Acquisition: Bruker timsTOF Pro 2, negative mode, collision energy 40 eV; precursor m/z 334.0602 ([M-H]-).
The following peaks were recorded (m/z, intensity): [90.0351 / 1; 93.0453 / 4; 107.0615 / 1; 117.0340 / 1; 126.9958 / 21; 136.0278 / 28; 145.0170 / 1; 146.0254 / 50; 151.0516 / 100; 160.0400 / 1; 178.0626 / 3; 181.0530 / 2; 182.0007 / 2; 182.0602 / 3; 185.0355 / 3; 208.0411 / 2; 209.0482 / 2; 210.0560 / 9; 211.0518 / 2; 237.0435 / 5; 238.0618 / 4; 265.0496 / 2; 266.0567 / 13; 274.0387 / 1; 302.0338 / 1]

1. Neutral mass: 335.0673
2. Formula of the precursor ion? C15H13ClN3O4-
3. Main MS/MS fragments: 266.0567 C14H8N3O3-, 238.0618 C13H8N3O2-, 151.0516 C7H7N2O2-, 146.0254 C8H4NO2-, 126.9958 C6H4ClO-, 93.0453 C5H5N2-
4. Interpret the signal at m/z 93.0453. C5H5N2-
5. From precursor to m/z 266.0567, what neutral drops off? CH5ClO
6. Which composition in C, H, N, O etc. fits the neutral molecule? C15H14ClN3O4
7. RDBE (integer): 10
8. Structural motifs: ester, amide, phenol, methoxy, benzene ring, pyrazole, aryl chloride
9. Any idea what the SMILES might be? O(C)C(=O)c1n[nH]c2c1CN(C(=O)c1cc(O)ccc1Cl)CC2
